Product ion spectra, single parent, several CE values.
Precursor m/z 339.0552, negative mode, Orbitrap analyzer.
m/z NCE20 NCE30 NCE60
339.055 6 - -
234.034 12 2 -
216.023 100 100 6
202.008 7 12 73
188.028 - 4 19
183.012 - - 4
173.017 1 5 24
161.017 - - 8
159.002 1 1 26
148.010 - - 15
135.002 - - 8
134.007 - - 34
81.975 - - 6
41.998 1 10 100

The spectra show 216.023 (C10H6N3OS-) as the strongest signal at low energy, with 41.998 (CNO-) taking its place at high energy.
{"adduct": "[M-H]-", "fragments": "216.023 C10H6N3OS-; 202.008 C9H4N3OS-; 188.028 C9H6N3S-; 41.998 CNO-", "formula": "C16H12N4O3S", "smiles": "O=C(Cn1cnc2c(sc3ncccc32)c1=O)NCc1ccco1"}
